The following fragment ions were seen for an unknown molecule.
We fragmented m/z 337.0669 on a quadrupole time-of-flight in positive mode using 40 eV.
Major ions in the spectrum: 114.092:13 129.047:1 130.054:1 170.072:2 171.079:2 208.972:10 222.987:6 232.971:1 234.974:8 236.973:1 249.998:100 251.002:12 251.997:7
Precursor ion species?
[M+H]+
What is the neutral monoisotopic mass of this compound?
336.0586
Precursor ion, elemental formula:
C14H18BrN4O+
Key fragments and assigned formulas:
249.998 C10H9BrN3+, 208.972 C8H6BrN2+, 114.092 C6H12NO+
Label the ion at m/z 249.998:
C10H9BrN3+
Losses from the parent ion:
C4H9NO (morpholine) to 249.998
Deduce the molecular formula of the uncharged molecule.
C14H17BrN4O
Double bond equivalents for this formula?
8
Functional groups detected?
tertiary amine, aniline nitrogen, pyridine, morpholine, aryl bromide
Can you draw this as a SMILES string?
N(CCN1CCOCC1)c1ncc(Br)c2cccnc12
Annotated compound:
5-bromo-N-[2-(morpholin-4-yl)ethyl]-1,7-naphthyridin-8-amine
